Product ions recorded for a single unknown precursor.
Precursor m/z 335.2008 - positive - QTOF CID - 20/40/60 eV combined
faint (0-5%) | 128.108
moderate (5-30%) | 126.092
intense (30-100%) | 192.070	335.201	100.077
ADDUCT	[M+H]+
FORMULA	C15H30N2O4S
SMILES	CC(C)(C)C1CN(S(=O)(=O)CCCN2CCOCC2)CCO1
